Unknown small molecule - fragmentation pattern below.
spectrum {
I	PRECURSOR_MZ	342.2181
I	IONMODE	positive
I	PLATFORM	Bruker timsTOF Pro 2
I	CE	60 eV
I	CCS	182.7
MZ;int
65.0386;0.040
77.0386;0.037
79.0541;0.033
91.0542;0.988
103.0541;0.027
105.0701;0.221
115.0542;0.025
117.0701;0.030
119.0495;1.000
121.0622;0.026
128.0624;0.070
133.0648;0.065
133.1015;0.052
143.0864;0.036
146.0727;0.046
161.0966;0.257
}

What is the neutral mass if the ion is [M+H]+? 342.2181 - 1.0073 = 341.2108 Da.
Candidates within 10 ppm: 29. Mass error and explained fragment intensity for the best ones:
C20H27N3O2 +1.5 ppm, 99%
C17H28FN3O3 -1.9 ppm, 97%
C13H24FN9O +6.0 ppm, 99%
Coverage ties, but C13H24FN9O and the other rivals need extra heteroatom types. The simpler C20H27N3O2 is right (+1.5 ppm; RDBE 9).
With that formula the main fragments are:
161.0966 C11H13O+, loss of C9H15N3O
146.0727 C8H8N3+, loss of C12H20O2
133.1015 C10H13+, loss of C10H15N3O2
133.0648 C9H9O+, loss of C11H19N3O
128.0624 C10H8+, loss of C10H20N3O2
119.0495 C8H7O+, loss of C12H21N3O
105.0701 C8H9+, loss of C12H19N3O2
91.0542 C7H7+, loss of C13H21N3O2; benzyl/tropylium
65.0386 C5H5+, loss of C15H23N3O2
These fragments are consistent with (2R,3S)-N-[(2,2-dimethyl-2,3-dihydro-1-benzofuran-7-yl)methyl]-2-(1-methyl-1H-pyrazol-4-yl)oxan-3-amine, C20H27N3O2 (Cn1cc(C2OCCCC2NCc2cccc3c2OC(C)(C)C3)cn1).
